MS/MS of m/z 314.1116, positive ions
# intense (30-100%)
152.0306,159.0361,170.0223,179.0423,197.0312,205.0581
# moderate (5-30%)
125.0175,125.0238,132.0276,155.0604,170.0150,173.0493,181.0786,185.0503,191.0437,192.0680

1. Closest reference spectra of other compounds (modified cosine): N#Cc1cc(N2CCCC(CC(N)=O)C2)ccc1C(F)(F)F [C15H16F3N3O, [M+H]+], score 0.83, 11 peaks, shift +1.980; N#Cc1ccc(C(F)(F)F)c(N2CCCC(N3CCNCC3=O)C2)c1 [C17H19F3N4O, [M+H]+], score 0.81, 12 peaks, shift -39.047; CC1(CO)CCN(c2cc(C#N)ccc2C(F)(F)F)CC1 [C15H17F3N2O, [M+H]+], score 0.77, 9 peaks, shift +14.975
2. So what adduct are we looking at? [M+H]+
3. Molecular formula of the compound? C14H14F3N3O2
4. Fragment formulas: 197.0312 C9H4F3N2+; 185.0503 C11H6FN2+; 173.0493 C10H6FN2+; 170.0223 C8H3F3N+; 155.0604 C10H7N2+; 152.0306 C8H4F2N+
5. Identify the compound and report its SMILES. N#Cc1ccc(C(F)(F)F)c(N2CCCC(O)(C(N)=O)C2)c1
6. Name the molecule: 1-[5-cyano-2-(trifluoromethyl)phenyl]-3-hydroxypiperidine-3-carboxamide
7. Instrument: Bruker timsTOF Pro 2
8. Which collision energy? 60 eV
9. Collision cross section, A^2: 164.5
